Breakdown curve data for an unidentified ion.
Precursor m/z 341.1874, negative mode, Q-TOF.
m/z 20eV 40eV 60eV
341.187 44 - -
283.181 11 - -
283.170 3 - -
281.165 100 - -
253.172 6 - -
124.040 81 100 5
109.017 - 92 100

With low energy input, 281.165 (C18H21N2O-) is the prominent product ion; with high energy input, 109.017 (C5H3NO2-) is.
How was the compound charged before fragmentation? [M-H]-. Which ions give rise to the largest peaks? 283.181 C18H23N2O-; 281.165 C18H21N2O-; 124.040 C6H6NO2-; 109.017 C5H3NO2-. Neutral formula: C20H26N2O3. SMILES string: COc1ncccc1OCC(=O)Nc1c(C(C)C)cccc1C(C)C. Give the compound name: N-[2,6-bis(propan-2-yl)phenyl]-2-[(2-methoxypyridin-3-yl)oxy]acetamide.
